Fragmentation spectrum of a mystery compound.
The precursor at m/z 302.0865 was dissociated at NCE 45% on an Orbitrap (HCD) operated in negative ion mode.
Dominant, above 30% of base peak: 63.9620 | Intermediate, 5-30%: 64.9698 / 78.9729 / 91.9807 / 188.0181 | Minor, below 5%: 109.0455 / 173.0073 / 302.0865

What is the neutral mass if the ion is [M-H]-? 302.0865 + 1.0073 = 303.0938 Da.
Of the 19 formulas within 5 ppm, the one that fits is C13H18FNO4S (-0.9 ppm, RDBE 5).
Subformula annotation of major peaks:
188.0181 C7H7FNO2S-, loss of C6H10O2
109.0455 C7H6F-, loss of C6H11NO4S
91.9807 CH2NO2S-, loss of C12H15FO2
78.9729 HNO2S-, loss of C13H16FO2
64.9698 HO2S-, loss of C13H16FNO2
63.9620 O2S-, loss of C13H17FNO2
These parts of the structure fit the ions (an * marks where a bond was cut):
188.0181 *NS(=O)(=O)Cc1cccc(F)c1
109.0455 *Cc1cccc(F)c1
78.9729 *NS(*)(=O)=O
It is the C13H18FNO4S compound drawn as O=S(=O)(Cc1cccc(F)c1)NCC1(O)CCOCC1.
